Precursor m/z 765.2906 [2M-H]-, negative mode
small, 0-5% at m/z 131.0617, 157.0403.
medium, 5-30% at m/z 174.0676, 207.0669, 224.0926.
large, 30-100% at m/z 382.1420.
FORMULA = C20H21N3O5
FRAGMENTS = 382.1420 C20H20N3O5-, 224.0926 C11H14NO4-, 207.0669 C11H11O4-, 174.0676 C9H8N3O-, 131.0617 C8H7N2-
GROUPS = carboxylic acid; amide; methoxy; benzene ring; pyrazole
SMILES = N(C(=O)Cc1n[nH]c2ccccc12)C(CC(=O)O)c1ccc(OC)c(OC)c1
INSTRUMENT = Bruker timsTOF Pro 2
COLLISION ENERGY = 20/40/60 eV combined
CCS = 262.9
